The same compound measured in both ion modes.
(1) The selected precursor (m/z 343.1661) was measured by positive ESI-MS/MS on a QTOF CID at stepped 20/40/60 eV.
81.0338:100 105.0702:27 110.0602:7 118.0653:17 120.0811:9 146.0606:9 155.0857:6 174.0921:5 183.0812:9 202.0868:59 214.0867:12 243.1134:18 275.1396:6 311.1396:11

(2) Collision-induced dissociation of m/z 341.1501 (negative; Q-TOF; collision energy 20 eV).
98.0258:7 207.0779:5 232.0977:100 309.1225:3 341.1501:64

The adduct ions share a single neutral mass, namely 342.1588 from 343.1661 as [M+H]+; 342.1574 from 341.1501 as [M-H]-.
formula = C19H22N2O4
fragments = from the [M+H]+ precursor, 243.1134 C14H15N2O2+, 202.0868 C12H12NO2+, 118.0653 C8H8N+, 105.0702 C8H9+, 81.0338 C5H5O+
smiles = COCc1ccccc1CNC(=O)C1CC(=O)N(Cc2ccco2)C1
